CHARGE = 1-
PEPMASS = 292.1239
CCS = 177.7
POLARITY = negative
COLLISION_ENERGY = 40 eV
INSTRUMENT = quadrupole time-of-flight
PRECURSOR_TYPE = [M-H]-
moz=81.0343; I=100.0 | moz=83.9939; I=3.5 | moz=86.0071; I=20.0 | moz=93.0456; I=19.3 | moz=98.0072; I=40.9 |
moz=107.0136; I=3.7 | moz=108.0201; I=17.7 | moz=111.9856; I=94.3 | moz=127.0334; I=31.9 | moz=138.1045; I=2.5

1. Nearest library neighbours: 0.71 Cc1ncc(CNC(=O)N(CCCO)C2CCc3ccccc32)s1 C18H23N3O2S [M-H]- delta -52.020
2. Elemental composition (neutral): C13H19N5OS
3. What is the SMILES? Cc1ncc(CNC(=O)Nc2cnn(C(C)(C)C)c2)s1
